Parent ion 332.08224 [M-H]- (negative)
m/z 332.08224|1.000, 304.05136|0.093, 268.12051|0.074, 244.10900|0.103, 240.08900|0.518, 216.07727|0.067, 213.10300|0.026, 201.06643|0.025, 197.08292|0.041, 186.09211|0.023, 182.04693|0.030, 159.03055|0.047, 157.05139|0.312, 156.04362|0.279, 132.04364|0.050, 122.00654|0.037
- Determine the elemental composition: C14H15N5O3S
- What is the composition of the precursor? C14H14N5O3S-
- Fragment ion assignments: 304.05136 C12H10N5O3S-, 240.08900 C12H10N5O-, 157.05139 C8H5N4-
- Can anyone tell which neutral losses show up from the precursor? C2H4 (ethylene) to 304.05136
- What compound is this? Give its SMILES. CC1(NC(=O)c2ccc3c(c2)S(=O)(=O)Nc2ncnn2-3)CCC1
- Instrument: Orbitrap ID-X
- Collision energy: NCE 20/45/60 merged
